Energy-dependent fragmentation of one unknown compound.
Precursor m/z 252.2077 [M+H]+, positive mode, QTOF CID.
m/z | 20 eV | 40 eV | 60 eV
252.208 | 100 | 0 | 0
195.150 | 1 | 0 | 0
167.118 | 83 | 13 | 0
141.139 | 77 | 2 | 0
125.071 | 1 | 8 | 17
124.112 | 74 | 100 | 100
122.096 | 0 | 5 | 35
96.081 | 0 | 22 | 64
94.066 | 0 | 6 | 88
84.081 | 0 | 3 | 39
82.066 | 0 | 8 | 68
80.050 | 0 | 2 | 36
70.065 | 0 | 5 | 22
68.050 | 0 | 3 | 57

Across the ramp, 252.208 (C14H26N3O+) is the base peak at the low end and 124.112 (C8H14N+) at the high end.
Elemental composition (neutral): C14H25N3O. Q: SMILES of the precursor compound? N(C(=O)NC1CCN(CC=C)CC1)C1CCCC1. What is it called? 3-cyclopentyl-1-[1-(prop-2-en-1-yl)piperidin-4-yl]urea.
